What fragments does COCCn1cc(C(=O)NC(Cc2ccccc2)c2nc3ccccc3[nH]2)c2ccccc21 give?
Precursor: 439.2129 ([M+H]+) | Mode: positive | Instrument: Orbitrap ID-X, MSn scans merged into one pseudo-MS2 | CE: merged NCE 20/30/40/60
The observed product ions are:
{"mz_array": [202.0863, 59.0491, 144.0443, 89.0385, 116.0494, 221.1073, 170.0601, 115.0541], "intensity_array": [100, 33, 21, 16, 12, 5, 5, 4], "ion": ["C12H12NO2+", "C3H7O+", "C9H6NO+", "C7H5+", "C8H6N+", "C15H13N2+", "C11H8NO+", "C9H7+"]}
